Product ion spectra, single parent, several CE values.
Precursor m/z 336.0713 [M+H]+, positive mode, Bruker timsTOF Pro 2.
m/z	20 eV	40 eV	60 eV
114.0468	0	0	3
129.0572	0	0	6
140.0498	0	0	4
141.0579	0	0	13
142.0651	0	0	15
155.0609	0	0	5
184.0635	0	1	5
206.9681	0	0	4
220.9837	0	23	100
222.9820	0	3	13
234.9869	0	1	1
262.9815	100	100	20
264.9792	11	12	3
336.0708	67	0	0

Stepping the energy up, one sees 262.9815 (C11H8BrN2O+) lose its lead to 220.9837 (C10H8BrN+).
Question: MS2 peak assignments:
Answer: 262.9815 C11H8BrN2O+, 220.9837 C10H8BrN+, 142.0651 C10H8N+, 141.0579 C10H7N+
Question: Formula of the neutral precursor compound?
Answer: C15H18BrN3O
Question: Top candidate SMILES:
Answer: CCN(CC)C(=O)NCc1cc2cccnc2cc1Br
